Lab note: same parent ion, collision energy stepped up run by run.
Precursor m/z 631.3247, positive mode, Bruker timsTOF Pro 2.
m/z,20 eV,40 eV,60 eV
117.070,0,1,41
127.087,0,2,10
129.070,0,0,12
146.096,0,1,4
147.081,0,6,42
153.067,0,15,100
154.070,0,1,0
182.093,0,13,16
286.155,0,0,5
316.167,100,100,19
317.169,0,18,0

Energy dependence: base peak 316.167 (C17H22N3O3+) at low CE -> 153.067 (C7H9N2O2+) at high CE.
Q: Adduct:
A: [2M+H]+
Q: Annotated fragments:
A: 316.167 C17H22N3O3+; 182.093 C8H12N3O2+; 153.067 C7H9N2O2+; 147.081 C10H11O+; 129.070 C10H9+; 127.087 C6H11N2O+; 117.070 C9H9+
Q: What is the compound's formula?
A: C17H21N3O3
Q: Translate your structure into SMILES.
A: N#CCC1(O)CCN(C(=O)NCc2cccc3c2CCOC3)C1
Q: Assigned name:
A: 3-(cyanomethyl)-N-[(3,4-dihydro-1H-2-benzopyran-5-yl)methyl]-3-hydroxypyrrolidine-1-carboxamide
